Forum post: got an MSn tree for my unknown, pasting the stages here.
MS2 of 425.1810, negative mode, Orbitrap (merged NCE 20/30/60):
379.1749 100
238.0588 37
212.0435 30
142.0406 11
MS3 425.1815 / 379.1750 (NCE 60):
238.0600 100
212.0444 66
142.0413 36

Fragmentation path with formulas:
C20H24F3N4O3-, minus CH2O2 gives C19H22F3N4O-
Adduct	[M+HCOO]-
Formula	C19H23F3N4O
Smiles	FC(F)(F)c1nc(NC2CCN(CC3CCCO3)CC2)c2ccccc2n1
